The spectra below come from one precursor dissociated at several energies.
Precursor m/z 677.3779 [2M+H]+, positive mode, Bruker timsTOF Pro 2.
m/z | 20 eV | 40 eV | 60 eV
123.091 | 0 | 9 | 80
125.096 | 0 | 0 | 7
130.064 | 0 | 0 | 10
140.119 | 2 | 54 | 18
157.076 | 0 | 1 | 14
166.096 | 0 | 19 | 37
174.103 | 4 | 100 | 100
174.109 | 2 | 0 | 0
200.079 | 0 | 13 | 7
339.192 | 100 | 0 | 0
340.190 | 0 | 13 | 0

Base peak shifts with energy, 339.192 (C18H23N6O+) first, then 174.103 (C10H12N3+) at the top of the ramp.
Q: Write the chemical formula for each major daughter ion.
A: 339.192 C18H23N6O+, 174.103 C10H12N3+, 166.096 C8H12N3O+, 157.076 C10H9N2+, 140.119 C7H14N3+, 123.091 C7H11N2+
Q: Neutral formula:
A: C18H22N6O
Q: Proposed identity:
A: 1-(5-methyl-1-phenyl-1H-pyrazol-4-yl)-3-[1-(5-methyl-1H-pyrazol-3-yl)propan-2-yl]urea
Q: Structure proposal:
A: c1ccc(-n2ncc(NC(=O)NC(C)Cc3cc(C)[nH]n3)c2C)cc1
